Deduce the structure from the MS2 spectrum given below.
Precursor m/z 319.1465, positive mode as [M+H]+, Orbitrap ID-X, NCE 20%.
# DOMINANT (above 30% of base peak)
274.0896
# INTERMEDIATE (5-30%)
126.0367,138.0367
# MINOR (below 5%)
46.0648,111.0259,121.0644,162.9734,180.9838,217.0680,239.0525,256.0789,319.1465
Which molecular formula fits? C17H22N2O2S. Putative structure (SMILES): Cc1ccccc1OCC(=O)NCC(c1cccs1)N(C)C.
